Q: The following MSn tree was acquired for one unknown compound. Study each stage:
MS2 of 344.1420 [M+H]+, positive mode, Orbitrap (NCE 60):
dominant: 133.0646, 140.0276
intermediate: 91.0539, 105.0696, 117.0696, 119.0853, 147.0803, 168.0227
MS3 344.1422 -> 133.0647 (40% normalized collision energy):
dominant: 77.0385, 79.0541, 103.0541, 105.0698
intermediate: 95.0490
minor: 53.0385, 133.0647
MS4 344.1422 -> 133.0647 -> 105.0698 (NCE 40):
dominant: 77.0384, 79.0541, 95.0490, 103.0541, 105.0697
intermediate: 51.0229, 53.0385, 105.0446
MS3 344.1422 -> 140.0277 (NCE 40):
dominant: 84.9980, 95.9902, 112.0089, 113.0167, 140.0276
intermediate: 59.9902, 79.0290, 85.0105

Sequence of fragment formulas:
C18H22N3O2S+ -(C9H13N3OS)-> C9H9O+ -(CO)-> C8H9+
C18H22N3O2S+ -(C13H16O2)-> C5H6N3S+
1. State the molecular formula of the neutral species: C18H21N3O2S
2. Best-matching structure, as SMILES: Cc1ccc(C(=O)CSc2ccc(NC(=O)C(C)C)nn2)c(C)c1
